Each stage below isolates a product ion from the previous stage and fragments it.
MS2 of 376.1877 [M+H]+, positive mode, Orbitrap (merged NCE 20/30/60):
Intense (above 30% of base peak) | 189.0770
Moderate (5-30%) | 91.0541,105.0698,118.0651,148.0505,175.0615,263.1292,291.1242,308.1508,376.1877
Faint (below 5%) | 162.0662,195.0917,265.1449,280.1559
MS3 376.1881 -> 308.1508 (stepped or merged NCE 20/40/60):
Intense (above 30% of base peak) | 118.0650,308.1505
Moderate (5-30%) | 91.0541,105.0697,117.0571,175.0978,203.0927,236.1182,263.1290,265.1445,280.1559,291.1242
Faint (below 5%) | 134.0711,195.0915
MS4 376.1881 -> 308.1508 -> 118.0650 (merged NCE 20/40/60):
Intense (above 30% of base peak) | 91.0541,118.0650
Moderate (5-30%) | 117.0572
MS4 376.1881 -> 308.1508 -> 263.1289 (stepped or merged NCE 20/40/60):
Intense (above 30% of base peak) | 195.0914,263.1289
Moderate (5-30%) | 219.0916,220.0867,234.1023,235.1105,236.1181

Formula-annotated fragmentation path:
C20H22N7O+ -(C3H4N2)-> C17H18N5O+ -(C9H10N4O)-> C8H8N+
C20H22N7O+ -(C3H4N2)-> C17H18N5O+ -(CH3NO)-> C16H15N4+
formula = C20H21N7O
smiles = c1cnn(Cc2cccc(CNC(=O)c3cn(C)nc3-c3cnn(C)c3)c2)c1
